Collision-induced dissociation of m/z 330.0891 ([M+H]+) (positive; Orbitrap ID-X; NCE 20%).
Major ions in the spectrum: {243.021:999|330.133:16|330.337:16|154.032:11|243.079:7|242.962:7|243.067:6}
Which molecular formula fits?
C18H16ClNO3
Canonical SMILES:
O=C(c1ccc(Cl)cc1)c1ccccc1C(=O)N1CCOCC1
